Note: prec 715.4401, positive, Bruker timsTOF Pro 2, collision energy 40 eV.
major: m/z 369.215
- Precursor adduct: [2M+Na]+
- Exact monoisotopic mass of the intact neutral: 346.2256
- Elemental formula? C20H30N2O3
- Precursor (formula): C40H60N4NaO6+
- Top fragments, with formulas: 369.215 C20H30N2NaO3+
